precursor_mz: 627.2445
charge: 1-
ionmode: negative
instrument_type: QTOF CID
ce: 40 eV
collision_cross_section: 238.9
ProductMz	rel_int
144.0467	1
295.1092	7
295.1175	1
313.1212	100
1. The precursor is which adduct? [2M-H]-
2. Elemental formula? C17H18N2O4
3. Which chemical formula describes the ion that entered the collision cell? C34H35N4O8-
4. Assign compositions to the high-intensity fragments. 313.1212 C17H17N2O4-, 295.1092 C17H15N2O3-
5. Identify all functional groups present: carboxylic acid; amide; benzene ring; pyridine
6. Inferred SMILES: c1c(C(=O)NC2CCCC(C(=O)O)C2)[nH]c(=O)c2ccccc12
